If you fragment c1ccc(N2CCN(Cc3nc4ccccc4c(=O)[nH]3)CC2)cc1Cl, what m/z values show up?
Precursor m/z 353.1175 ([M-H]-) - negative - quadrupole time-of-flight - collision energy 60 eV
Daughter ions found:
HIGH (30-100%): 184.051, 158.049. MID (5-30%): 157.041. LOW (0-5%): 200.083, 186.068, 183.043, 144.031, 126.011, 117.044, 116.038.
Collision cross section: 192.4
